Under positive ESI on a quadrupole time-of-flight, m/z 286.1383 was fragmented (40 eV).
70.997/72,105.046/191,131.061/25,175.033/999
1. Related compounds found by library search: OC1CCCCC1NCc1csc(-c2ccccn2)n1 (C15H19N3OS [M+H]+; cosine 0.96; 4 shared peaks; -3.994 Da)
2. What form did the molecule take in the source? [M+H]+
3. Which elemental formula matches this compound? C16H19N3S
4. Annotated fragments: 175.033 C9H7N2S+
5. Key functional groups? secondary amine; pyridine; thiazole
6. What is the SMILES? C1C(NCc2csc(-c3ccccn3)n2)CC12CCC2
